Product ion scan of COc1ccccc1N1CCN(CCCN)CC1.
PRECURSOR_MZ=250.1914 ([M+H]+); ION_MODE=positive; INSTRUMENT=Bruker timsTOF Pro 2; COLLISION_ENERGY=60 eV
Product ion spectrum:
(120.0451, 100) [C7H6NO+] (134.0611, 46) [C8H8NO+] (77.0393, 16) [C6H5+] (91.0547, 16) [C7H7+] (175.0879, 14) [C10H11N2O+] (160.0647, 12) [C9H8N2O+] (93.0341, 12) [C6H5O+] (118.0656, 12) [C8H8N+] (106.0656, 12) [C7H8N+] (131.0612, 11) (146.0608, 10) [C9H8NO+] (190.1116, 10) [C11H14N2O+] (107.0490, 7) [C7H7O+] (133.0528, 7) [C8H7NO+] (132.0447, 7) [C8H6NO+] (79.0548, 7) [C6H7+] (117.0579, 6) [C8H7N+] (148.0770, 6) [C9H10NO+] (130.0659, 5) [C9H8N+] (150.0924, 5) [C9H12NO+]
CCS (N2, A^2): 160.0
